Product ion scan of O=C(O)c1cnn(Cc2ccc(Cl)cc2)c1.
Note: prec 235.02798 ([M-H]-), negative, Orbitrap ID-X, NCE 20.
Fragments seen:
+++, >30%: [191.03758]
++, 5-30%: [65.01408, 125.01591, 235.02742]
